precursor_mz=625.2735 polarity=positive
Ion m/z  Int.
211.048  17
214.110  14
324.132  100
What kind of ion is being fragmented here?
[2M+Na]+
Formula:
C16H19N3O3
Canonical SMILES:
O=C(NCCc1noc2ccccc12)N1CC2C(CO)C2C1
Which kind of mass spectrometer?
Bruker timsTOF Pro 2
Collision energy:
60 eV
CCS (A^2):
242.3
